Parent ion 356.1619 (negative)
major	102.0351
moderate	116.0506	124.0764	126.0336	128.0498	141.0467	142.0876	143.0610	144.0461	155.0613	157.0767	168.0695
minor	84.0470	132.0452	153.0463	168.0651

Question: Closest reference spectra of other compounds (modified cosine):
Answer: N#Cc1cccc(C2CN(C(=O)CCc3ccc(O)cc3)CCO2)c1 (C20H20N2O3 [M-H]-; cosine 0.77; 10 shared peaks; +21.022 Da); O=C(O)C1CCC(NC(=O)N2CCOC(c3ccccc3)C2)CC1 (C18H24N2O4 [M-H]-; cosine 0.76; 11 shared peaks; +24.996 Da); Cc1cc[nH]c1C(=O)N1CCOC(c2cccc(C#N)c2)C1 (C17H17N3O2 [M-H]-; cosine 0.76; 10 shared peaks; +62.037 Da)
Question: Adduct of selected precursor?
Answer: [M-H]-
Question: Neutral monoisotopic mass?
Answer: 357.1689
Question: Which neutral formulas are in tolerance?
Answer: C10H25FN7O4P (+0.6 ppm), C19H23N3O4 (+0.9 ppm), C17H28FN3S2 (-4.7 ppm), C10H28N7O3PS (-5.7 ppm), C18H26F2NO2P (+6.3 ppm); 55 CHNOPSFCl formulas within 10 ppm
Question: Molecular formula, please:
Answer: C19H23N3O4
Question: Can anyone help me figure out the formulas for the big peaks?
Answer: 157.0767 C10H9N2-, 144.0461 C9H6NO-, 141.0467 C9H5N2-, 124.0764 C7H10NO-, 102.0351 C7H4N-
Question: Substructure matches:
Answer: carboxylic acid; nitrile; urea; benzene ring; morpholine
Question: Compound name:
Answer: 4-{[2-(3-cyanophenyl)morpholine-4-carbonyl]amino}cyclohexane-1-carboxylic acid
Question: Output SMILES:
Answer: N#Cc1cccc(C2CN(C(=O)NC3CCC(C(=O)O)CC3)CCO2)c1
Question: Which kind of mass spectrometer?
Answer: Bruker timsTOF Pro 2
Question: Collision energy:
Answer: 60 eV
Question: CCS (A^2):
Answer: 185.6
